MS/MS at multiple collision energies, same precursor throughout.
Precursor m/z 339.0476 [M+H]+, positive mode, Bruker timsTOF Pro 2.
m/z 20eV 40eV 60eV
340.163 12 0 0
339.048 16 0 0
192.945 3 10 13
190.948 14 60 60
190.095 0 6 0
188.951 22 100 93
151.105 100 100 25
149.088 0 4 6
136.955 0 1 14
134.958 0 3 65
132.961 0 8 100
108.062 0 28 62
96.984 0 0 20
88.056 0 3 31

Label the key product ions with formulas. 188.951 C7H3Cl2O2+; 151.105 C6H13F2N2+; 108.062 C4H8F2N+; 96.984 C5H2Cl+; 88.056 C4H7FN+. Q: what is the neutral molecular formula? C13H14Cl2F2N2O2. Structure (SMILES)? O=C(c1c(O)cc(Cl)cc1Cl)N1CCN(CC(F)F)CC1.
